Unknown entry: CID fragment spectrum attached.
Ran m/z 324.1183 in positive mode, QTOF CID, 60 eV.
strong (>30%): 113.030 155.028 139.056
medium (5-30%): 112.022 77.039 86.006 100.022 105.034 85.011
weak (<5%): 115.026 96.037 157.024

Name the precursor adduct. [M+H]+
Proposed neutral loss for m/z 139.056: C7H11N3OS
Molecular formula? C15H18FN3O2S
Note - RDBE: 8
Structural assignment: COc1ccc(CN(C)C(=O)NCc2scnc2C)cc1F
